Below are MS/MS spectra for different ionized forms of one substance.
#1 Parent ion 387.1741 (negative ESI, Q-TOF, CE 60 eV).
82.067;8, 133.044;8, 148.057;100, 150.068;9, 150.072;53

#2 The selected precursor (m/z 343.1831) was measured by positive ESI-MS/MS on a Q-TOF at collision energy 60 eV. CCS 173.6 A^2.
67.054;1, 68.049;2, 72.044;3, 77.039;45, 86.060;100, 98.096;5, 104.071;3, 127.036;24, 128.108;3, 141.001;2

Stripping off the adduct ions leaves 342.1759 from 387.1741 as [M+HCOO]-; 342.1758 from 343.1831 as [M+H]+.
{"formula": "C17H24F2N2O3", "fragments": "from the [M+H]+ precursor, 127.036 C7H5F2+; 98.096 C6H12N+; 86.060 C4H8NO+; 77.039 C6H5+", "smiles": "CC(O)CC1COCCN1C(=O)NCC(C)c1ccc(F)cc1F", "name": "N-[2-(2,4-difluorophenyl)propyl]-3-(2-hydroxypropyl)morpholine-4-carboxamide"}
